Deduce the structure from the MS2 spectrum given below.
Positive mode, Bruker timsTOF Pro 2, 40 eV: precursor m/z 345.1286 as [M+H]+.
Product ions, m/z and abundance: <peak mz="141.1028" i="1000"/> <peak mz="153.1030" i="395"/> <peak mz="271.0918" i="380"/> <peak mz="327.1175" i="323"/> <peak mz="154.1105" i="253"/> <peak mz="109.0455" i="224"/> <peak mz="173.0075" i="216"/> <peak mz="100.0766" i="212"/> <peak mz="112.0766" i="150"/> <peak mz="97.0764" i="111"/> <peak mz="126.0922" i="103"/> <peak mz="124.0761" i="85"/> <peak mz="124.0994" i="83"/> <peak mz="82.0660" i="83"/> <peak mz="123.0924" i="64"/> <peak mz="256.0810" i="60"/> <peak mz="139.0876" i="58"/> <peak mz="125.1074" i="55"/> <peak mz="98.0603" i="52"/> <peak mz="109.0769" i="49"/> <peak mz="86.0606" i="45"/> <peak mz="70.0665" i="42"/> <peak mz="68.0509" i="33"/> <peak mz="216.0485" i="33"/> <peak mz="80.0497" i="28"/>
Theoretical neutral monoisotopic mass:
344.1206
How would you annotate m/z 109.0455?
C7H6F+
Indicative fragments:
109.0455 = fluorobenzyl; 100.0766 = methylene-morpholinium
Composition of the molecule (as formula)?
C15H21FN2O4S
Structure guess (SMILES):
Cc1cc(F)ccc1S(=O)(=O)N1CCN2CCOCC2(CO)C1
Can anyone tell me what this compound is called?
[8-(4-fluoro-2-methylbenzenesulfonyl)-octahydropyrazino[2,1-c][1,4]oxazin-9a-yl]methanol
